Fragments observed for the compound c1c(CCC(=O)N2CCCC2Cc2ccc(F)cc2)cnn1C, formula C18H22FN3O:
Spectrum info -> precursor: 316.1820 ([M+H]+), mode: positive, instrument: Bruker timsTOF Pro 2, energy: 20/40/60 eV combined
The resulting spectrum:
316.1826 100
95.0607 86
180.1190 47
109.0453 27
137.0714 7
135.0609 6
163.0921 5
109.0765 4
CCS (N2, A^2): 167.0
